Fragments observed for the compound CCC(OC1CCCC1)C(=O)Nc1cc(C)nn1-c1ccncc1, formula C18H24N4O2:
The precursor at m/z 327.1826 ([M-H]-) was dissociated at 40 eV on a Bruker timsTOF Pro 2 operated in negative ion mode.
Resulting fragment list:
  94.030/0.188
  106.042/0.089
  172.075/0.140
  173.083/1.000
  229.072/0.071
  241.109/0.206
  259.119/0.068
  327.183/0.574
CCS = 185.7
